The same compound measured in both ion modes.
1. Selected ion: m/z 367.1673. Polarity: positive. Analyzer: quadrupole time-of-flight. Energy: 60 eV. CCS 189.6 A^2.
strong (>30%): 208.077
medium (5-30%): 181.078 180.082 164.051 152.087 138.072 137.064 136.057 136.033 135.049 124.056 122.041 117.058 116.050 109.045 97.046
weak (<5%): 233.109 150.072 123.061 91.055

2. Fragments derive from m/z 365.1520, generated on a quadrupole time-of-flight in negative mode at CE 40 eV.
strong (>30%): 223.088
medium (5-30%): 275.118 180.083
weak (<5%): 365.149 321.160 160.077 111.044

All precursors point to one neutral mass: 366.1600 from 367.1673 as [M+H]+; 366.1593 from 365.1520 as [M-H]-.
Question: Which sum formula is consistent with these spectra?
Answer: C18H23FN2O5
Question: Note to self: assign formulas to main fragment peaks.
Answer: from the [M+H]+ precursor, 208.077 C11H11FNO2+; 181.078 C9H10FN2O+; 164.051 C9H7FNO+; 138.072 C8H9FN+; 109.045 C7H6F+
Question: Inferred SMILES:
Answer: O=C(O)CC1(NC(=O)c2ccc(N3CCOCC3)c(F)c2)CCOCC1
